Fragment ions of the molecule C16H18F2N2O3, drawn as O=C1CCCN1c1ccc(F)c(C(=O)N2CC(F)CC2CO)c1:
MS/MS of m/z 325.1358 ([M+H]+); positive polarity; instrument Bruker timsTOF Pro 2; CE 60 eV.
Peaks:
**STRONG (>30%)** 122.0405 [C7H5FN+]; 130.0656 [C9H8N+]; 135.0483 [C8H6FN+]; 150.0353 [C8H5FNO+]; 178.0667 [C10H9FNO+]; 206.0618
**MEDIUM (5-30%)** 109.0452 [C7H6F+]; 123.0477 [C7H6FN+]
Collision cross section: 173.1
